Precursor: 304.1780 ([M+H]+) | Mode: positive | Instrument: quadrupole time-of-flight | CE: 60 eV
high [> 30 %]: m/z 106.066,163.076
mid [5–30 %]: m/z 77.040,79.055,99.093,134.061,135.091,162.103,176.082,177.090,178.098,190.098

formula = C15H21N5O2
smiles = Cc1cc(C)c2c(OCC(=O)N3CCNCC3)nn(C)c2n1
